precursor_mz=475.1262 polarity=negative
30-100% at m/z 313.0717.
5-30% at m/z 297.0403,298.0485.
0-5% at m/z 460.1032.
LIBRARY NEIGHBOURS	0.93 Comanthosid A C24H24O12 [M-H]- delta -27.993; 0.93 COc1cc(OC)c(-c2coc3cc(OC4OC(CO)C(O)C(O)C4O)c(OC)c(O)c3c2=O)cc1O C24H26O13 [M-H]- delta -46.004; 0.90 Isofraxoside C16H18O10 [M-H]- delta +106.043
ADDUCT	[M-H]-
FORMULA	C23H24O11
FRAGMENTS	313.0717 C17H13O6-; 298.0485 C16H10O6-; 297.0403 C16H9O6-
NEUTRAL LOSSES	C6H10O5 (an anhydrohexose) to 313.0717
SMILES	COc1ccc(-c2cc(=O)c3c(O)c(OC)c(OC4OC(CO)C(O)C(O)C4O)cc3o2)cc1
NAME	linaroside
INSTRUMENT	Orbitrap ID-X
COLLISION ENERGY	NCE 30%
